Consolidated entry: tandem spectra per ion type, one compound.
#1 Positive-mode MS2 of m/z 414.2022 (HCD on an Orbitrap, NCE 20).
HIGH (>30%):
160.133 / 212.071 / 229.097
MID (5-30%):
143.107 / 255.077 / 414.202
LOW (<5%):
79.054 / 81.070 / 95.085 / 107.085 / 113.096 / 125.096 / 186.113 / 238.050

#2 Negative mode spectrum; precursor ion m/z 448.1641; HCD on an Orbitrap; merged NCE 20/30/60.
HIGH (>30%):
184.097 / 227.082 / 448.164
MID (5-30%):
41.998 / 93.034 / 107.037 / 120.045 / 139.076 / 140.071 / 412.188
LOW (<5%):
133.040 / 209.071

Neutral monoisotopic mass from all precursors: 413.1949 from 414.2022 as [M+H]+, 413.1947 from 448.1641 as [M+Cl]-.
- Which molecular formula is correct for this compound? C22H27N3O5
- Interpreted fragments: from the [M+Cl]- precursor, 412.188 C22H26N3O5-, 227.082 C13H11N2O2-, 184.097 C9H14NO3-, 139.076 C8H11O2-, 93.034 C6H5O-
- Tentative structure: O(c1ccc(NC(=O)NC(CCO)C2CCOCC2)cc1)c1ccccc1C(N)=O
